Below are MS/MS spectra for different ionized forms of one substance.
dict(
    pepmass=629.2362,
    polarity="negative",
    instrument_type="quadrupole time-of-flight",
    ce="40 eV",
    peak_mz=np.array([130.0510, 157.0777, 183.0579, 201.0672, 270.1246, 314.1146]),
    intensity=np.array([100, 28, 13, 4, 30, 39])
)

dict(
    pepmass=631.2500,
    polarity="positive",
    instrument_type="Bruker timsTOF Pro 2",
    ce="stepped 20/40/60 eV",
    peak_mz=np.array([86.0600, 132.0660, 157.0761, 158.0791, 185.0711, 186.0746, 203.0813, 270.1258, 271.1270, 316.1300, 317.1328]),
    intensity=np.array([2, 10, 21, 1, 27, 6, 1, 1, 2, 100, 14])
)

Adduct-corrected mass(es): 315.1217 from 629.2362 as [2M-H]-; 315.1214 from 631.2500 as [2M+H]+.
1. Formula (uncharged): C16H17N3O4
2. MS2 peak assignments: from the [2M-H]- precursor, 314.1146 C16H16N3O4-, 270.1246 C15H16N3O2-, 183.0579 C11H7N2O-, 157.0777 C10H9N2-, 130.0510 C5H8NO3-
3. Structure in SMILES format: O=C(O)C1COCCN1C(=O)Cc1ccc(-n2cccn2)cc1
4. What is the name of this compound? 4-{2-[4-(1H-pyrazol-1-yl)phenyl]acetyl}morpholine-3-carboxylic acid
